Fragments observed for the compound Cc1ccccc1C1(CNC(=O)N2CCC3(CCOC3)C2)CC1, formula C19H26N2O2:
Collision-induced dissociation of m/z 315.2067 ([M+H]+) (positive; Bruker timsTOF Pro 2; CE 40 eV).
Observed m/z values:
strong (>30%): 77.0388 79.0542 81.0701 83.0855 91.0542 93.0700 111.0808 117.0698 124.0763 126.0555 154.0869
medium (5-30%): 82.0653 83.0492 97.0649 105.0703 109.0648 115.0540 126.0919 128.1072 145.1019
